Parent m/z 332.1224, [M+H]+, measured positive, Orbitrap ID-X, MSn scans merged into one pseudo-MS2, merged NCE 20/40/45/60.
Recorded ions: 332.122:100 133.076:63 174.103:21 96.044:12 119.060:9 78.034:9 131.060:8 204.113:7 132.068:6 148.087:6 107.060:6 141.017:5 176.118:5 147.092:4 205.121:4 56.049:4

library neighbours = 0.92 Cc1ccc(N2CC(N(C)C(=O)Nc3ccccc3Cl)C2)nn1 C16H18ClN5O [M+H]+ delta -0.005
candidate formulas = C17H18FN3OS (-1.0 ppm), C12H18F5N3S (+2.9 ppm), C12H27ClNO3PS (+4.1 ppm); 28 CHNOPSFCl formulas within 5 ppm
formula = C17H18FN3OS
fragments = 204.113 C11H14N3O+; 174.103 C10H12N3+; 133.076 C8H9N2+; 132.068 C8H8N2+; 131.060 C8H7N2+; 119.060 C7H7N2+; 96.044 C5H6NO+; 78.034 C5H4N+
smiles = c1cccnc1N1CC(N(C)C(=O)CSc2ccc(F)cc2)C1
